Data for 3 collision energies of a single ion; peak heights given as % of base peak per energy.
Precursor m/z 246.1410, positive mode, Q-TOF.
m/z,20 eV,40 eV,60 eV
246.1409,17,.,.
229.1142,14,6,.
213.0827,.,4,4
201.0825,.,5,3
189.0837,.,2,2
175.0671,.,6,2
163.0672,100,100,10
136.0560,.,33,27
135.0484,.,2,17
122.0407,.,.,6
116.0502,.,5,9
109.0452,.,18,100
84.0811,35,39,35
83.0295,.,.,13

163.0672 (C9H8FN2+) rules the low-energy spectrum, and 109.0452 (C7H6F+) rules the high-energy one.
adduct	[M+H]+
fragments	229.1142 C14H14FN2+, 163.0672 C9H8FN2+, 109.0452 C7H6F+, 84.0811 C5H10N+
formula	C14H16FN3
name	2-[4-(3-fluorophenyl)-1H-imidazol-2-yl]piperidine
smiles	Fc1cccc(-c2c[nH]c(C3CCCCN3)n2)c1
